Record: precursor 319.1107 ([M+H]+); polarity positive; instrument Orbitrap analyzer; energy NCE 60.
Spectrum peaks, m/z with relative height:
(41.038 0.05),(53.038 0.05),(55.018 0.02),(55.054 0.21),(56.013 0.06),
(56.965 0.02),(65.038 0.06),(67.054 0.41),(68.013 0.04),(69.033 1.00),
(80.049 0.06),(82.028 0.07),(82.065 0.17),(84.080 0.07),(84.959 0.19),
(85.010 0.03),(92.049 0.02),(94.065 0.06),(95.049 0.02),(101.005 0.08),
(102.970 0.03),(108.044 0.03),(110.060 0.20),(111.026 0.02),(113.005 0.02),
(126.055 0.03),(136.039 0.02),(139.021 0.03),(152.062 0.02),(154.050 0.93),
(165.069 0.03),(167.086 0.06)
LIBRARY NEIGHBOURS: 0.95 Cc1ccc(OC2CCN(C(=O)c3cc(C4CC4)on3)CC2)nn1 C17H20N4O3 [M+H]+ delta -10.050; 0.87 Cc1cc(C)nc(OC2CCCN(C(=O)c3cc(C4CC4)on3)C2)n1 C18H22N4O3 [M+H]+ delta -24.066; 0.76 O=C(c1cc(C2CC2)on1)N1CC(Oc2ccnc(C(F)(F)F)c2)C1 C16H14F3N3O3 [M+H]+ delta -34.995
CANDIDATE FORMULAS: C13H22ClF3OS (+0.7 ppm), C16H18N2O3S (-1.2 ppm), C11H19ClN6OS (+1.5 ppm), C9H18N8OS2 (-3.4 ppm); 35 CHNOPSFCl formulas within 5 ppm
FORMULA: C16H18N2O3S
SMILES: O=C(c1cc(C2CC2)on1)N1CCC(Oc2ccsc2)CC1
